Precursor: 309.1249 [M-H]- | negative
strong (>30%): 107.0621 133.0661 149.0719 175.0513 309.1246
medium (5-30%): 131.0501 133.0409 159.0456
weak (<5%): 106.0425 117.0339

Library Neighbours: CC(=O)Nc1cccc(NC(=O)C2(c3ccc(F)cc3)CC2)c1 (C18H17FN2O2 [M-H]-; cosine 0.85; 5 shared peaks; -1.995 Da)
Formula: C18H18N2O3
Rdbe: 11
Groups: amide; benzene ring
Smiles: CC(=O)Nc1cccc(NC(=O)C2CCOc3ccccc32)c1
Instrument: Bruker timsTOF Pro 2
Collision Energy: stepped 20/40/60 eV
Ccs: 178.9
